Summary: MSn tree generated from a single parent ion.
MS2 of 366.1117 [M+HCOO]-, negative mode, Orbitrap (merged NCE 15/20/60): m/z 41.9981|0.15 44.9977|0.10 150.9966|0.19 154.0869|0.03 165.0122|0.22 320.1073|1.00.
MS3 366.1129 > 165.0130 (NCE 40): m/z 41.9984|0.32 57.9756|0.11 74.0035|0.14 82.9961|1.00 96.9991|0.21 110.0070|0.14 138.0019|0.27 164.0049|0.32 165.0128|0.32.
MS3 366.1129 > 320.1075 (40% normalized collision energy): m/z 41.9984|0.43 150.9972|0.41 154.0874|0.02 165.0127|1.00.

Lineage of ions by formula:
C16H20N3O5S- -(C9H15NO4)-> C7H5N2OS-
C16H20N3O5S- -(CH2O2)-> C15H18N3O3S-
formula	C15H19N3O3S
smiles	n1(CC(=O)NCC2(O)CCCCC2)cnc2sccc2c1=O
